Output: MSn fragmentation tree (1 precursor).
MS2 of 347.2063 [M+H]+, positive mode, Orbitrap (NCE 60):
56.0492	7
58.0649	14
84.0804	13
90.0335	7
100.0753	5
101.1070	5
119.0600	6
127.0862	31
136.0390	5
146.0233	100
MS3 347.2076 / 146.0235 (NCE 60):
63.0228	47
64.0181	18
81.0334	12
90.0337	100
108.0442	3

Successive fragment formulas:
C18H27N4O3+, minus C10H23N3O gives C8H4NO2+
{"formula": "C18H26N4O3", "smiles": "CC(=O)N1CCCN(C(=O)Nc2ccc(C(=O)NC(C)C)cc2)CC1"}
